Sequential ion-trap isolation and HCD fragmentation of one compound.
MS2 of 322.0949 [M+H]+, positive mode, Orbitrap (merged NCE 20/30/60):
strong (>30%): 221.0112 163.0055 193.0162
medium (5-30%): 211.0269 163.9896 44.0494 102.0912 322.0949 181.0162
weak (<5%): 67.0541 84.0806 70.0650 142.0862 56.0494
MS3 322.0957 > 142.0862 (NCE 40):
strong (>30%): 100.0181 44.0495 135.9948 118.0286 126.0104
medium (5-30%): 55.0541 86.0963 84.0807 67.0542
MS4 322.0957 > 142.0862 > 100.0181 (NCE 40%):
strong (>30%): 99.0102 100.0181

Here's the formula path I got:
C15H17ClN3O3+ -(C8H5ClN2O)-> C7H12NO2+ -(H10O2)-> C7H2N+
1. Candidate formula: C15H16ClN3O3
2. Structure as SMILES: O=C(Cn1cnc2cc(Cl)ccc2c1=O)NCC1CCCO1
